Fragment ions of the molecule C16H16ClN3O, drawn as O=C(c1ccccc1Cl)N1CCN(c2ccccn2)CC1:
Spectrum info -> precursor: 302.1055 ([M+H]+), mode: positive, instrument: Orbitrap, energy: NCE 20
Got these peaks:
**LARGE (>30%)** 138.9941, 302.1059
**MEDIUM (5-30%)** 182.0364
**SMALL (<5%)** 121.0756, 162.1023
